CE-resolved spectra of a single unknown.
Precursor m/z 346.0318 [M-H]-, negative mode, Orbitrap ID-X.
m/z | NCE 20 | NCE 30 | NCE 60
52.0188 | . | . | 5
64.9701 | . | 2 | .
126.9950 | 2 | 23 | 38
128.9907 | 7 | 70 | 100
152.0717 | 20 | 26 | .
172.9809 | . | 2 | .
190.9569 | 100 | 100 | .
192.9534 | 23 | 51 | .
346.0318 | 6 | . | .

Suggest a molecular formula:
C14H15ClFNO4S
Give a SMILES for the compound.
Fc1c(Cl)cccc1S(=O)(=O)N1CC2CCCC2C1C(=O)O
